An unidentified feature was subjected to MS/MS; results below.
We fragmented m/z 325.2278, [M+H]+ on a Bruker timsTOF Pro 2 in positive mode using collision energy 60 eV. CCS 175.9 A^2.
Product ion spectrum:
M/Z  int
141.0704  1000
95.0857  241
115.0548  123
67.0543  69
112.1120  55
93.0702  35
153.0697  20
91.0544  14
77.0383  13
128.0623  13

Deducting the [M+H]+ adduct from the precursor gives 325.2278 - 1.0073 = 324.2205 Da.
Note: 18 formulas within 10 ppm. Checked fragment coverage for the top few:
C21H28N2O +1.1 ppm, 100%
C18H29FN2O2 -2.4 ppm, 27%
C14H25FN8 +5.9 ppm, 36%
C18H32N2OS -9.3 ppm, 27%
Of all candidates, C21H28N2O explains the product ions best (+1.1 ppm, RDBE 9).
Breaking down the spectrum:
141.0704 C11H9+, loss of C10H20N2O
112.1120 C7H14N+, loss of C14H15NO
95.0857 C7H11+, loss of C14H18N2O
93.0702 C7H9+, loss of C14H20N2O
67.0543 C5H7+, loss of C16H22N2O
Fragment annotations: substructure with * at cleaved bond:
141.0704 *Cc1cccc2ccccc12
95.0857 *CC1(*)CCCCC1
93.0702 *CC1(*)CCCCC1
67.0543 *CCCCC*
Pretty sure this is N-{[1-(dimethylamino)cyclohexyl]methyl}-2-(naphthalen-1-yl)acetamide, C21H28N2O, SMILES CN(C)C1(CNC(=O)Cc2cccc3ccccc23)CCCCC1.
